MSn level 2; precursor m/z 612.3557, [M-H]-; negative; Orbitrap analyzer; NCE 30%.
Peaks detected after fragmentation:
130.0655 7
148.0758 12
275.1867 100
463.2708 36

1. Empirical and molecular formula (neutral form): C36H47N5O4
2. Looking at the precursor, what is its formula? C36H46N5O4-
3. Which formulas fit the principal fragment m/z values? 463.2708 C27H35N4O3-; 275.1867 C15H23N4O-
4. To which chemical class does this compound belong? Organic acids and derivatives > Carboxylic acids and derivatives > Amino acids, peptides, and analogues
5. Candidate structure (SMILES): CC(C)(C)NC(=O)C1CN(Cc2cccnc2)CCN1CC(O)CC(Cc1ccccc1)C(=O)NC1c2ccccc2CC1O
6. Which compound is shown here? indinavir
